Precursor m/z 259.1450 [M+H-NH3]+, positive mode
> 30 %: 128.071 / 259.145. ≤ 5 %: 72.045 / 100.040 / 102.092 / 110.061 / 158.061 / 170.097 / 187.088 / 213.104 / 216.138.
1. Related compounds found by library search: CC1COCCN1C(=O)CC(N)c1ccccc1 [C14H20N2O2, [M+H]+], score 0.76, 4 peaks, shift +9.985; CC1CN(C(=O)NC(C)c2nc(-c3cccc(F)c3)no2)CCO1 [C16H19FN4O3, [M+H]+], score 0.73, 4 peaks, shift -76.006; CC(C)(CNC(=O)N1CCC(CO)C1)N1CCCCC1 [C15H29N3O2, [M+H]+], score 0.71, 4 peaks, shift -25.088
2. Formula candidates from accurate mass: C15H21N3O2 (+3.3 ppm), C10H21F4N3O (+8.0 ppm), C10H19F2N7 (-9.9 ppm); 10 CHNOPSFCl formulas within 10 ppm
3. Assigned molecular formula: C15H21N3O2
4. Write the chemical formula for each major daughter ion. 128.071 C6H10NO2+; 102.092 C5H12NO+; 100.040 C4H6NO2+
5. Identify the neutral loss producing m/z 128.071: C9H9N
6. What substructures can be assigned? primary amine, urea, benzene ring
7. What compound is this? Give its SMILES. CCOC1CN(C(=O)NC2Cc3ccccc3C2N)C1
8. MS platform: Bruker timsTOF Pro 2
9. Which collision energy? 20 eV
10. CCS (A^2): 171.4
